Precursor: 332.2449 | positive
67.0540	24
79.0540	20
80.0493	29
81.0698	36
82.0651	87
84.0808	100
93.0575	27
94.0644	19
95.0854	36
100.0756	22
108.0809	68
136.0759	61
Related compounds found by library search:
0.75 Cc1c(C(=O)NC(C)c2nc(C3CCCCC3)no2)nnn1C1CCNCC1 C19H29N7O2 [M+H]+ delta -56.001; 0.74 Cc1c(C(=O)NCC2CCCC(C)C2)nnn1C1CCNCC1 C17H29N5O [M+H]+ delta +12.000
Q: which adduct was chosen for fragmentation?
[M+H]+
Formula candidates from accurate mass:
C18H29N5O (+1.2 ppm), C16H34N3O2P (-3.7 ppm), C17H34ClN3O (-4.3 ppm); 9 CHNOPSFCl formulas within 10 ppm
Anyone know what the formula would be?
C18H29N5O
Which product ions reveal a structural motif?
84.0808 = tetrahydropyridinium (piperidine type)
Which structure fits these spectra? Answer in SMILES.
Cc1c(C(=O)NCCC2CC3CCC2C3)nnn1C1CCNCC1
Molecule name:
N-(2-{bicyclo[2.2.1]heptan-2-yl}ethyl)-5-methyl-1-(piperidin-4-yl)-1H-1,2,3-triazole-4-carboxamide
Instrument:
Bruker timsTOF Pro 2
Energy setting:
60 eV
CCS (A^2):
201.1
